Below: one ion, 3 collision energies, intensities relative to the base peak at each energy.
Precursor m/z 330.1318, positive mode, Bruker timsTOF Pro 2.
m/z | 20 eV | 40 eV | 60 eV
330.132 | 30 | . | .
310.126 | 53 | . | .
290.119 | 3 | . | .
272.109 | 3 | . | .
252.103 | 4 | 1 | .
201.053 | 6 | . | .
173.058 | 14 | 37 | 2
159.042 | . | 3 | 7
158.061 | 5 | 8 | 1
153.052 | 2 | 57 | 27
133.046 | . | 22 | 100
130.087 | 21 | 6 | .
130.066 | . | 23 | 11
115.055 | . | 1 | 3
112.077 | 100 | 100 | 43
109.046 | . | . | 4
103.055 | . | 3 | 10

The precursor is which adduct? [M+H]+
Determine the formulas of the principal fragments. 310.126 C16H18F2NO3+; 173.058 C9H8F3+; 130.087 C6H12NO2+; 112.077 C6H10NO+
Deduce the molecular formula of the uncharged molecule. C16H18F3NO3
Which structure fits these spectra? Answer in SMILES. O=C(CCc1ccccc1C(F)(F)F)NC1CCC(C(=O)O)C1
